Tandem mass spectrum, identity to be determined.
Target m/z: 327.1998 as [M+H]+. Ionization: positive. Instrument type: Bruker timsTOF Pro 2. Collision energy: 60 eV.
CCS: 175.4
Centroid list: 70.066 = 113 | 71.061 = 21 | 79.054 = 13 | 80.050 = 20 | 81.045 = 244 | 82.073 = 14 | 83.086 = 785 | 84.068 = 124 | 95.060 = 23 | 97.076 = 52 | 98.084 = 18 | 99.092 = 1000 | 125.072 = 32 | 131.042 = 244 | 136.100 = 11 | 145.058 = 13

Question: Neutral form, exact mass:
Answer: 326.1918
Question: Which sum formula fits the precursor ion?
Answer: C16H25F2N4O+
Question: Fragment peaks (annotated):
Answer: 131.042 C5H5F2N2+, 99.092 C5H11N2+, 84.068 C4H8N2+, 83.086 C6H11+, 81.045 C4H5N2+
Question: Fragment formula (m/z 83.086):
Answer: C6H11+
Question: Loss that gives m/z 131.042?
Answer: C11H20N2O
Question: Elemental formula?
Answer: C16H24F2N4O
Question: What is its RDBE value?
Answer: 6
Question: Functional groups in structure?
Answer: amide; tertiary amine; piperazine; imidazole
Question: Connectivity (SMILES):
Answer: CC(C)(C(=O)N1CCN(Cc2nccn2C(F)F)CC1)C1CC1
